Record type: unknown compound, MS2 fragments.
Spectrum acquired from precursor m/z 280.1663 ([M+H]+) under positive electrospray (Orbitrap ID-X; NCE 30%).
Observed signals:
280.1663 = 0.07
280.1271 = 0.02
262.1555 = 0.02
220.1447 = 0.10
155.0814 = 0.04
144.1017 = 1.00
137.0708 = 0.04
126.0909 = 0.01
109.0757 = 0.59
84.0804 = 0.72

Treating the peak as [M+H]+ leaves a neutral of 280.1663 - 1.0073 = 279.1590 Da.
5 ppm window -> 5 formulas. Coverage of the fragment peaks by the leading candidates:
C11H22FN3O4 -1.5 ppm, 69%
C14H21N3O3 +2.6 ppm, 95%
C12H26NO4P -3.3 ppm, 69%
C13H26ClNO3 -3.9 ppm, 68%
C14H21N3O3 accounts for the largest share of fragment intensity and is selected (+2.6 ppm, RDBE 6).
Annotated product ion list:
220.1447 C12H18N3O+, loss of acetic acid (C2H4O2)
144.1017 C7H14NO2+, loss of C7H8N2O
137.0708 C7H9N2O+, loss of C7H13NO2
109.0757 C6H9N2+, loss of C8H13NO3
84.0804 C5H10N+, loss of C9H12N2O3; tetrahydropyridinium (piperidine type)
Structural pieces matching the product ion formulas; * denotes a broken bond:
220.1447 *C1CCCCN1C(=O)Cc1c(C)n[nH]c1C
144.1017 *N1CCCCC1CC(=O)O
137.0708 *C(=O)Cc1c(C)n[nH]c1C
109.0757 *Cc1c(C)n[nH]c1C
Match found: C14H21N3O3 / Cc1n[nH]c(C)c1CC(=O)N1CCCCC1CC(=O)O
